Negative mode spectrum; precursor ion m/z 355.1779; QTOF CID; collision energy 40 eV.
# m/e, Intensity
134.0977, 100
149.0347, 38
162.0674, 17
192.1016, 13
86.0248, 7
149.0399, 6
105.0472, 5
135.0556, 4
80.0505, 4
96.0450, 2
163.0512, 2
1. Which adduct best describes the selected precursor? [M-H]-
2. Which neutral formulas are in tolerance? C19H24N4O3 (+0.9 ppm), C18H29ClN2O3 (-4.2 ppm), C11H29ClN8OS (-6.1 ppm), C13H29ClN4O5 (+7.1 ppm), C19H29FO3S (+8.5 ppm); 52 CHNOPSFCl formulas within 10 ppm
3. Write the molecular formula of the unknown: C19H24N4O3
4. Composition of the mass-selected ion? C19H23N4O3-
5. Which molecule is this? rac-(2R,3R)-N-(3-ethyl-4-methylphenyl)-4-methyl-3-(1-methyl-1H-pyrazol-4-yl)-5-oxomorpholine-2-carboxamide
6. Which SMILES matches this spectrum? CCc1cc(NC(=O)C2OCC(=O)N(C)C2c2cnn(C)c2)ccc1C
